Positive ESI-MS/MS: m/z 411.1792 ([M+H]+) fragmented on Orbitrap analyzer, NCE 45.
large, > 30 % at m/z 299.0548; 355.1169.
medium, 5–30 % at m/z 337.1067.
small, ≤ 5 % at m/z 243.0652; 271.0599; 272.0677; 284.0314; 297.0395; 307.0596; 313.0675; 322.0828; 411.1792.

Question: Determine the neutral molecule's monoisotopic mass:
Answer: 410.1729
Question: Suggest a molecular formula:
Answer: C24H26O6
Question: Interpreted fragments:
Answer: 355.1169 C20H19O6+, 337.1067 C20H17O5+, 322.0828 C19H14O5+, 299.0548 C16H11O6+, 271.0599 C15H11O5+
Question: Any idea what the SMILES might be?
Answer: COc1c(O)cc2oc3cc4c(c(O)c3c(=O)c2c1CC=C(C)C)CCC(C)(C)O4
Question: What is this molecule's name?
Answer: 3-isomangostin
Question: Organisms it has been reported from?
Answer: Garcinia mangostana, Garcinia morella and 1 more
